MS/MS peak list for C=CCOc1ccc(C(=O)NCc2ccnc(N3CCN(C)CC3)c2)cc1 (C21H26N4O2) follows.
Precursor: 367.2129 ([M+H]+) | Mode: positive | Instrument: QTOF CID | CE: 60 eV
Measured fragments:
m/z 107.061|0.07 [C6H7N2+] 120.069|0.18 [C7H8N2+] 121.029|0.26 [C7H5O2+] 131.061|0.11 [C8H7N2+] 148.087|1.00 [C8H10N3+] 174.103|0.16 [C10H12N3+] 256.108|0.08 [C14H14N3O2+] 268.109|0.13 [C15H14N3O2+]
